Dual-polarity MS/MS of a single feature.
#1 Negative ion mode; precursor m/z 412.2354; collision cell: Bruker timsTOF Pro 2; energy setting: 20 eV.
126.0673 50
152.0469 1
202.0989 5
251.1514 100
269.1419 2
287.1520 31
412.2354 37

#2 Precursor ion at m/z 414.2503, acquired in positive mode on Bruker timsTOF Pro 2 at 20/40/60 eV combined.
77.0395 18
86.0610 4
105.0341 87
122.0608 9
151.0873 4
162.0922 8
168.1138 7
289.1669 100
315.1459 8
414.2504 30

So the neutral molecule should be 413.2427 from 412.2354 as [M-H]-; 413.2430 from 414.2503 as [M+H]+.
- Give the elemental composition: C22H31N5O3
- Assign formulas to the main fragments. from the [M+H]+ precursor, 315.1459 C16H19N4O3+; 289.1669 C15H21N4O2+; 122.0608 C7H8NO+; 105.0341 C7H5O+; 77.0395 C6H5+
- Exam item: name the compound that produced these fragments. N-[2-(5-{3-[(cyclohexylcarbamoyl)amino]propyl}-1,2,4-oxadiazol-3-yl)propan-2-yl]benzamide
- Write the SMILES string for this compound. O=C(NCCCc1nc(C(C)(C)NC(=O)c2ccccc2)no1)NC1CCCCC1
